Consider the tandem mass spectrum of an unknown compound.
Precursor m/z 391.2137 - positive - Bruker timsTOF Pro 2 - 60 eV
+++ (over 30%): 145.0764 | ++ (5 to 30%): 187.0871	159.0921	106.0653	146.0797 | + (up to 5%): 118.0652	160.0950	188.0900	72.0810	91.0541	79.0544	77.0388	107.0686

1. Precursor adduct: [M+H]+
2. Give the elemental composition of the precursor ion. C23H27N4O2+
3. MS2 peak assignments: 187.0871 C11H11N2O+; 159.0921 C10H11N2+; 145.0764 C9H9N2+
4. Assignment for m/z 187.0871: C11H11N2O+
5. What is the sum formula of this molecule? C23H26N4O2
6. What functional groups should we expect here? amide; lactam; benzene ring; imidazole
7. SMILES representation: CCN(C(=O)CCc1nc2c(C)cccc2[nH]1)C1CCN(c2ccccc2)C1=O
